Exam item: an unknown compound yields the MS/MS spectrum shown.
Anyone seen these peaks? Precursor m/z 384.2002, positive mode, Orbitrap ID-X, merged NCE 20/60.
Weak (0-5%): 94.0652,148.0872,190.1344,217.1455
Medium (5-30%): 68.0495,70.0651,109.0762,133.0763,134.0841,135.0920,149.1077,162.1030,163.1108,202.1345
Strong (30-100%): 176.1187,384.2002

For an [M+H]+ ion, the uncharged species has mass 384.2002 - 1.0073 = 383.1929 Da.
Note: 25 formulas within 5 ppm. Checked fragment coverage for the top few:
C16H29N7S2 +0.9 ppm, 100%
C18H24F3N5O -1.0 ppm, 100%
C21H23F2N5 +2.0 ppm, 100%
C15H25N7O5 +3.1 ppm, 100%
Spectrum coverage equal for C18H24F3N5O and C16H29N7S2. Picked C18H24F3N5O, -1.0 ppm, RDBE 8.
Diagnostic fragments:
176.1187 C10H14N3+, loss of C8H11F3N2O
162.1030 C9H12N3+, loss of C9H13F3N2O
149.1077 C9H13N2+, loss of C9H12F3N3O
135.0920 C8H11N2+, loss of C10H14F3N3O
133.0763 C8H9N2+, loss of C10H16F3N3O
109.0762 C6H9N2+, loss of C12H16F3N3O
94.0652 C6H8N+, loss of C12H17F3N4O
70.0651 C4H8N+, loss of C14H17F3N4O; pyrrolinium (proline/pyrrolidine immonium)
68.0495 C4H6N+, loss of C14H19F3N4O
Observed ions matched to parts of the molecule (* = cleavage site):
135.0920 *c1cc(C)nc(C2CC2)n1
133.0763 *c1cc(C)nc(C2CC2)n1
Result: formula C18H24F3N5O, SMILES Cc1cc(N2CCN(C3CCN(CC(F)(F)F)C3=O)CC2)nc(C2CC2)n1
